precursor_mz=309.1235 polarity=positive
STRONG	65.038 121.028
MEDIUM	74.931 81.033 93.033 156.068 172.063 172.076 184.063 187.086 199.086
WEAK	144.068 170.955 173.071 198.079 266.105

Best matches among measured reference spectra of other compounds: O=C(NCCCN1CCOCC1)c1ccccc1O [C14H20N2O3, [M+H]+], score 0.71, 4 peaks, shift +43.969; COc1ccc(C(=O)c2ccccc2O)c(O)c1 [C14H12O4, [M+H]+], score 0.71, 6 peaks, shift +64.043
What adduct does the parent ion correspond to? [M+H]+
Neutral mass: 308.1161
Possible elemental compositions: C18H16N2O3 (+0.4 ppm), C16H18F2N2S (+1.1 ppm), C8H14F2N8O3 (+1.7 ppm), C11H16N8OS (-1.8 ppm); 24 CHNOPSFCl formulas within 5 ppm
Chemical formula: C18H16N2O3
Q: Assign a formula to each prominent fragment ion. 121.028 C7H5O2+; 93.033 C6H5O+; 65.038 C5H5+
Best-matching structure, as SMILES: COc1ccc(-n2ncc3c2CC(c2ccco2)CC3=O)cc1
Which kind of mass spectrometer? Orbitrap ID-X
Collision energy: NCE 60%
